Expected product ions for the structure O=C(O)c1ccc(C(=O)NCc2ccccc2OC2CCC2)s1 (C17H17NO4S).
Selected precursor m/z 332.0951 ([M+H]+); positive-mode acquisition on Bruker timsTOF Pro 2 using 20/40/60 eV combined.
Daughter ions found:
> 30 %	107.049 [C7H7O+],119.049 [C8H7O+],154.980 [C6H3O3S+],161.096 [C11H13O+]
5–30 %	77.039 [C6H5+],79.055 [C6H7+],91.055 [C7H7+],105.070 [C8H9+],110.990 [C5H3OS+],133.065 [C9H9O+],146.073 [C10H10O+],172.007 [C6H6NO3S+],184.007 [C7H6NO3S+],226.054,278.048 [C13H12NO4S+]
≤ 5 %	156.975
CCS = 179.0
